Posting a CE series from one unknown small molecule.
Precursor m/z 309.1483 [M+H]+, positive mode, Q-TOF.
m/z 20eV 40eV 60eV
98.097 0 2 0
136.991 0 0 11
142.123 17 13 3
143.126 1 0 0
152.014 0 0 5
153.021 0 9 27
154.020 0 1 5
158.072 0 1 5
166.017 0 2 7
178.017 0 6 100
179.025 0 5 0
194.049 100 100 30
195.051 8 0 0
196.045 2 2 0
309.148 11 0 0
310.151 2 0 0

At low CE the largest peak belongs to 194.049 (C9H9ClN3+); by high CE, 178.017 (C8H5ClN3+) is largest.
fragments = 194.049 C9H9ClN3+; 178.017 C8H5ClN3+; 153.021 C7H6ClN2+; 142.123 C8H16NO+; 136.991 C6H2ClN2+
formula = C15H21ClN4O
smiles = N#Cc1cnc(N(C)CCN2CCOC(C)(C)C2)c(Cl)c1
